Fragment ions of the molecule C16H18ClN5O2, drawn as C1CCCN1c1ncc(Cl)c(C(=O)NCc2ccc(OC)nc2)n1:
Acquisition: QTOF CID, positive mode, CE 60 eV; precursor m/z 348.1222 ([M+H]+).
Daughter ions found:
High, > 30 %: 94.0652 / 122.0603
Mid, 5–30 %: 67.0545 / 78.0341 / 92.0498 / 93.0575
Low, ≤ 5 %: 65.0391 / 77.0385 / 79.0184 / 81.0340 / 95.0492 / 140.0015
